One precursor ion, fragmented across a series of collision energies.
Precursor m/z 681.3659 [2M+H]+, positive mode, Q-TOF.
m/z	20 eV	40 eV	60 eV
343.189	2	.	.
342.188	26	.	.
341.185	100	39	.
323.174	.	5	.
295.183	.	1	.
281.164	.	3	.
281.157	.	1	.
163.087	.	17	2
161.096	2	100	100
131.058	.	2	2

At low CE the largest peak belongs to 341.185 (C20H25N2O3+); by high CE, 161.096 (C11H13O+) is largest.
Question: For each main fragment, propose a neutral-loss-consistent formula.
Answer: 341.185 C20H25N2O3+; 163.087 C9H11N2O+; 161.096 C11H13O+
Question: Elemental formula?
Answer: C20H24N2O3
Question: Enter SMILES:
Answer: COCC(=O)Nc1ccccc1NC(=O)c1ccc(C(C)(C)C)cc1
